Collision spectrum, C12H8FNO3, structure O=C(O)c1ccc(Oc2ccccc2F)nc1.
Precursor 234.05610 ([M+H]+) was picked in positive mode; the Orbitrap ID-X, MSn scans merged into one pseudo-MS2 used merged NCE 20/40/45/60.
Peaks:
51.02285,20%|78.03364,19% (C5H4N+)|112.03922,20% (C5H6NO2+)|140.03412,98% (C6H6NO3+)|186.05492,37% (C11H8NO2+)|
188.05057,35% (C11H7FNO+)|206.06118,46% (C11H9FNO2+)|234.05599,100% (C12H9FNO3+)
